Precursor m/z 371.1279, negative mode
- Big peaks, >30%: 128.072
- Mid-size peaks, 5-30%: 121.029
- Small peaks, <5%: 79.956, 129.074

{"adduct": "[M-H]-", "formula": "C16H24N2O6S", "fragments": "128.072 C6H10NO2-; 121.029 C7H5O2-", "name": "1-{[2-(2,4-dimethoxyphenyl)ethyl]sulfamoyl}piperidine-4-carboxylic acid", "smiles": "COc1ccc(CCNS(=O)(=O)N2CCC(C(=O)O)CC2)c(OC)c1", "instrument": "Bruker timsTOF Pro 2", "collision_energy": "60 eV", "ccs": "187.7"}
